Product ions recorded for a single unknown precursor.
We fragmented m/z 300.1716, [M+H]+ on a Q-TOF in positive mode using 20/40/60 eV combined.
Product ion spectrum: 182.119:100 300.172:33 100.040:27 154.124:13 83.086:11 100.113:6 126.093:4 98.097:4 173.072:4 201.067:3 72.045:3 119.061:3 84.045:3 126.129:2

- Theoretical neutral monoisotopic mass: 299.1634
- Assign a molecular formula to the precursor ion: C17H22N3O2+
- Product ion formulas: 154.124 C9H16NO+; 126.093 C7H12NO+; 100.113 C6H14N+; 98.097 C6H12N+; 83.086 C6H11+
- what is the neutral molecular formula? C17H21N3O2
- Rings/DBs: 9
- Best-matching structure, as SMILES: CC1(C)CCN(C(=O)CCc2nc(-c3ccccc3)no2)C1
